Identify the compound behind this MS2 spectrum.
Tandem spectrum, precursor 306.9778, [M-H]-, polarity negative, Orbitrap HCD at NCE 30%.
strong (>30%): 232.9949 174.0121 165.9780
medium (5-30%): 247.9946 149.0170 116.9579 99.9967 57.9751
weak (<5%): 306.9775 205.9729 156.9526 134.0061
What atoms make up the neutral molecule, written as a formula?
C11H8N4OS3
Tentative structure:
O=C(CSc1nc2ccccc2s1)Nc1nncs1
